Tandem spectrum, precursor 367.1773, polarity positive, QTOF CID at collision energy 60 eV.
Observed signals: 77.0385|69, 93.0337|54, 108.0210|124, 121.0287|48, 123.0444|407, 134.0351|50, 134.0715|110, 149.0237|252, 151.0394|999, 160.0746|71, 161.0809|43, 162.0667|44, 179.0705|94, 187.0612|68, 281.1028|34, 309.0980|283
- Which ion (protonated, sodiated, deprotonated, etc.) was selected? [M+H]+
- What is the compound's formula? C20H22N4O3
- What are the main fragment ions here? 309.0980 C16H13N4O3+; 179.0705 C10H11O3+; 151.0394 C8H7O3+; 149.0237 C8H5O3+; 123.0444 C7H7O2+
- In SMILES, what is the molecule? CCOc1ccc(C(=O)Nc2ccc3nnc(C4CCC4)n3c2)cc1OC
